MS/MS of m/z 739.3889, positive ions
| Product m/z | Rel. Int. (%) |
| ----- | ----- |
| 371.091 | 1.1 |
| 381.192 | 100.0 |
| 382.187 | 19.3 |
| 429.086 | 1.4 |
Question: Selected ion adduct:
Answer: [2M+Na]+
Question: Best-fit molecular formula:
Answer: C19H26N4O3
Question: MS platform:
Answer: Bruker timsTOF Pro 2
Question: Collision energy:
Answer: 20 eV
Question: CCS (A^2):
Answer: 253.2
